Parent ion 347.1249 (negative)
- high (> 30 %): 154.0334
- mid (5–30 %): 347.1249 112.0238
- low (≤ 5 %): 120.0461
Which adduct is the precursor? [M-H]-
Which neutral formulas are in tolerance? C13H24F3O5P (+2.4 ppm), C9H23F2N6O2PS (+3.7 ppm), C18H21FN2O2S (+4.0 ppm), C15H22F6S (-7.1 ppm); 84 CHNOPSFCl formulas within 10 ppm
Neutral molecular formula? C18H21FN2O2S
Substructure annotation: amide; benzene ring; thiophene; aryl fluoride
Write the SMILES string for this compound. CC(=O)NCc1ccc(C(=O)NCC(C)(C)c2ccc(F)cc2)s1
Which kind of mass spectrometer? Bruker timsTOF Pro 2
Collision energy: stepped 20/40/60 eV
CCS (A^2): 191.9
